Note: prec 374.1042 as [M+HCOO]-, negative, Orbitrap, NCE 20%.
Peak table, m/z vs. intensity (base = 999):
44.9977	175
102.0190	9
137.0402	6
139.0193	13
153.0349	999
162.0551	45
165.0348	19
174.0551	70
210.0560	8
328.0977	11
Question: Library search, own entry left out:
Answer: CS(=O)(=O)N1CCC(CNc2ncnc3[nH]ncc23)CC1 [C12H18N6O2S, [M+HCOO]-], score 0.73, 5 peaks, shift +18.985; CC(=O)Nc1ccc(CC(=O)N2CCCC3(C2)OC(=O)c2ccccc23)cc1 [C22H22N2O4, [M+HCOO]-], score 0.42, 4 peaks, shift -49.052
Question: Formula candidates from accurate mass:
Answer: C18H16FNO4 (-1.0 ppm), C12H17FN5O3P (+2.1 ppm), C13H16F5NO3 (+2.9 ppm), C11H13F2N7O3 (+3.7 ppm), C12H20N5O2PS (-4.7 ppm); 30 CHNOPSFCl formulas within 5 ppm
Question: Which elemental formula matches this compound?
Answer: C18H16FNO4
Question: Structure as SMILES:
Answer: O=C(Cc1ccccc1)NCC(=O)OCC(=O)c1ccc(F)cc1
